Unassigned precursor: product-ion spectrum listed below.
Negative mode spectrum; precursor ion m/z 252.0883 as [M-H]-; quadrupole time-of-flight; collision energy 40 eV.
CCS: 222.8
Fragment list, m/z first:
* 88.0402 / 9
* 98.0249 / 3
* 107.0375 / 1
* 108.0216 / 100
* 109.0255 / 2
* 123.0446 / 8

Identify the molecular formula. C12H15NO5
Name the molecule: 2-[2-(2-methoxyphenoxy)acetamido]propanoic acid
Elucidated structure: c1cccc(OCC(=O)NC(C)C(=O)O)c1OC
